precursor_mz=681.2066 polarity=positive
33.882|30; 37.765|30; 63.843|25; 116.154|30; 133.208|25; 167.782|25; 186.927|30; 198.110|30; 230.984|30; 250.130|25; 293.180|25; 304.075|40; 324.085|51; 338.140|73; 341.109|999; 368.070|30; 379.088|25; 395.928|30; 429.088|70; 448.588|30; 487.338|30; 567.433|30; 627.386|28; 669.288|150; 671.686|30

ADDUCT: [2M+H]+
FORMULA: C14H17FN4O3S
PRECURSOR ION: C28H35F2N8O6S2+
INSTRUMENT: Bruker timsTOF Pro 2
COLLISION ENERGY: 20 eV
CCS: 231.6
